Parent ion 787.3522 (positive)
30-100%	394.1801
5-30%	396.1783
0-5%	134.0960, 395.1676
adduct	[2M+H]+
formula	C19H27N3O4S
smiles	Cc1cccc(N2CC(C(=O)NC3CCN(S(C)(=O)=O)CC3)CC2=O)c1C
name	1-(2,3-dimethylphenyl)-N-(1-methanesulfonylpiperidin-4-yl)-5-oxopyrrolidine-3-carboxamide
instrument	Bruker timsTOF Pro 2
collision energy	40 eV
ccs	271.6
